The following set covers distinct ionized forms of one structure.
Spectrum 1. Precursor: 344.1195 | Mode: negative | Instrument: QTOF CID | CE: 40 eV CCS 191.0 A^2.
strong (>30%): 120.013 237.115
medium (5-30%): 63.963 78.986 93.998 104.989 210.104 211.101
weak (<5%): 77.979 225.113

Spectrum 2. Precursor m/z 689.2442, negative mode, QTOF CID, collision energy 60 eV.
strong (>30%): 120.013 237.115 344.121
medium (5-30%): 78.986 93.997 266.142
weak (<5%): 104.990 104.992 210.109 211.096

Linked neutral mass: 345.1268 from 344.1195 as [M-H]-; 345.1257 from 689.2442 as [2M-H]-
- What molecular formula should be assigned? C16H19N5O2S
- Major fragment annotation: from the [2M-H]- precursor, 266.142 C15H16N5-, 237.115 C14H13N4-, 120.013 C3H6NO2S-, 93.997 CH4NO2S-, 78.986 CH3O2S-
- Top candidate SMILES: CS(=O)(=O)NC1CN(c2nc(-c3cccnc3)nc3c2CCC3)C1
- What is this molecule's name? N-{1-[2-(pyridin-3-yl)-5H,6H,7H-cyclopenta[d]pyrimidin-4-yl]azetidin-3-yl}methanesulfonamide
